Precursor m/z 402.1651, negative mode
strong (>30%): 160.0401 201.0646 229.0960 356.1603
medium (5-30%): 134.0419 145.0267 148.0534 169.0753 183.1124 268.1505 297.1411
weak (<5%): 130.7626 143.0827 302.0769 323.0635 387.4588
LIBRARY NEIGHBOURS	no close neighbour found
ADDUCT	[M+HCOO]-
FORMULA	C17H22F3N3O2
PRECURSOR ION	C18H23F3N3O4-
FRAGMENTS	356.1603 C17H21F3N3O2-; 229.0960 C11H12F3N2-; 201.0646 C9H8F3N2-; 169.0753 C11H9N2-; 145.0267 C7H4F3-; 143.0827 C6H11N2O2-
SMILES	O=C(NC1CCOCC1)NC1CCN(c2ccccc2C(F)(F)F)C1
INSTRUMENT	Bruker timsTOF Pro 2
COLLISION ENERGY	40 eV
CCS	192.5
